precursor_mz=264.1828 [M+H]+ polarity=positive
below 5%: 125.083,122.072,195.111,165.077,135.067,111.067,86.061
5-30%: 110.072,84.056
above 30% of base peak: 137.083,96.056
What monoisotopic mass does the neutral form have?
263.1746
Q: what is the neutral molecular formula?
C13H21N5O
Top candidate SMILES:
C(CN1Cc2nnc(C)n2CC1C(=O)NC)=C(C)C
Instrument:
Bruker timsTOF Pro 2
Which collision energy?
40 eV
